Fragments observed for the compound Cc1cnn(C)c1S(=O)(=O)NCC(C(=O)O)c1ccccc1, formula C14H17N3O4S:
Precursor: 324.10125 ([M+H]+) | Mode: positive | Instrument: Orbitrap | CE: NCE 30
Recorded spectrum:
(91.05411, 2) C7H7+, (95.06026, 2) C5H7N2+, (97.07588, 25) C5H9N2+, (98.09631, 4), (103.05415, 3) C8H7+, (107.04919, 2) C7H7O+, (111.05518, 5), (118.06503, 6) C8H8N+, (119.07282, 8) C8H9N+, (131.04907, 3) C9H7O+
(147.09151, 3), (159.02206, 100) C5H7N2O2S+, (177.03276, 5), (182.02721, 2) C8H8NO2S+, (188.04871, 47) C6H10N3O2S+, (278.09582, 8) C13H16N3O2S+
